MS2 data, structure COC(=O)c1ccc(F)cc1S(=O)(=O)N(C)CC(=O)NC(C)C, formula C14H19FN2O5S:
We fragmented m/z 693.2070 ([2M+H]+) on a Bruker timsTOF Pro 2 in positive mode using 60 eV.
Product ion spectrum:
strong (>30%): 100.0757 216.9969 244.0424
medium (5-30%): 112.0745
weak (<5%): 147.0634 147.0658
CCS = 252.8
